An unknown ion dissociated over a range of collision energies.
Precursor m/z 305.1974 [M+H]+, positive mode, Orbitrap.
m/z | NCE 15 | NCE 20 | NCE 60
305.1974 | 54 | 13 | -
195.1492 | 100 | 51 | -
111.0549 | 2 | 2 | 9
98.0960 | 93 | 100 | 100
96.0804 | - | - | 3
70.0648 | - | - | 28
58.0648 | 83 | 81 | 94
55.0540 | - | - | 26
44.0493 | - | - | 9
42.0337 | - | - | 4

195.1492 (C11H19N2O+) dominates at low energy and 98.0960 (C6H12N+) at high energy.
- Major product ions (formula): 195.1492 C11H19N2O+; 98.0960 C6H12N+; 70.0648 C4H8N+; 58.0648 C3H8N+; 55.0540 C4H7+
- Neutral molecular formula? C16H24N4O2
- Candidate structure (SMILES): C1C(CN2CCC(Oc3ncc(C)cn3)CC2)CC(=O)N1C
